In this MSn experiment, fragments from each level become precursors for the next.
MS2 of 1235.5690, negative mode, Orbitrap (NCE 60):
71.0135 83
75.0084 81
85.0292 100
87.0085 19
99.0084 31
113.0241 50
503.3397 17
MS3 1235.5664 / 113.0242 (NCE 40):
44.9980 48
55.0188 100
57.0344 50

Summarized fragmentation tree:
C58H91O28-, minus C53H86O25 gives C5H5O3-
Q: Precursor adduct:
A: [M-H]-
Q: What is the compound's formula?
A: C58H92O28
Q: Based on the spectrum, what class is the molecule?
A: Terpene glycosides
Q: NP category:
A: Terpenoids > Triterpenoids > Oleanane triterpenoids
Q: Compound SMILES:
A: C1OC(OC(=O)C23CCC(C)(C)CC2C2=CCC4C5(C)CC(O)C(OC6OC(C(=O)O)C(O)C(O)C6O)C(C)(CO)C5C(O)CC4(C)C2(C)CC3)C(OC2OC(C)C(OC3OCC(O)C(OC4OC(C)C(O)C(O)C4O)C3O)C(O)C2O)C(O)C1O
Q: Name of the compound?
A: Butyroside C
Q: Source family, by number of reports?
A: Sapotaceae
